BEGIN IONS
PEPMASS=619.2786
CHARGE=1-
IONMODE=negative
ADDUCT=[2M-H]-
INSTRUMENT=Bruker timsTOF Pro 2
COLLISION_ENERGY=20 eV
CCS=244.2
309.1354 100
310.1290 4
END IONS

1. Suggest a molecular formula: C17H18N4O2
2. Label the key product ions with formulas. 309.1354 C17H17N4O2-
3. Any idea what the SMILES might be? O=C(c1ccc2nc[nH]c2n1)N(CCO)CCc1ccccc1
4. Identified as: N-(2-hydroxyethyl)-N-(2-phenylethyl)-3H-imidazo[4,5-b]pyridine-5-carboxamide
